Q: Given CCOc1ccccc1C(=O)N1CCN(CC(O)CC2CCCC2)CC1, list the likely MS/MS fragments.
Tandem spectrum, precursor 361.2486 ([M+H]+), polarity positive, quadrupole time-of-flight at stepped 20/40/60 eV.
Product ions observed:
mz | RelativeIntensity [%] | annotation
93.034 | 6 | C6H5O+
103.055 | 6 | C8H7+
121.029 | 43 | C7H5O2+
121.066 | 39 | C8H9O+
131.050 | 12 | C9H7O+
149.061 | 49 | C9H9O2+
195.186 | 13 | C12H23N2+
361.249 | 100 | C21H33N2O3+
